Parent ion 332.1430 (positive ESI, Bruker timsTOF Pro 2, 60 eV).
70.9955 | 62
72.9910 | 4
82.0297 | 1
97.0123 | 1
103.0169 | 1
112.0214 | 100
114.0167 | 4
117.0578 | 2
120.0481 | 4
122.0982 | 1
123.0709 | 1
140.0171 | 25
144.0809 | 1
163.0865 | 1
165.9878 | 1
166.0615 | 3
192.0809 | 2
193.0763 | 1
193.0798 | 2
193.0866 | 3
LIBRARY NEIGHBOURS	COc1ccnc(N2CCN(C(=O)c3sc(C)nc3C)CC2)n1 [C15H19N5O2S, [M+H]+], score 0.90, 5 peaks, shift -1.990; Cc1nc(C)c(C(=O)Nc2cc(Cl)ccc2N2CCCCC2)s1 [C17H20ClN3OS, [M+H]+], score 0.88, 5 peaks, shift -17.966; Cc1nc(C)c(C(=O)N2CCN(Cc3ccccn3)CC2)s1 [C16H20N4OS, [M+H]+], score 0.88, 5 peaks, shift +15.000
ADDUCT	[M+H]+
NEUTRAL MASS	331.1354
FORMULA	C17H21N3O2S
PRECURSOR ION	C17H22N3O2S+
SMILES	COc1ccccc1N1CCN(C(=O)c2sc(C)nc2C)CC1
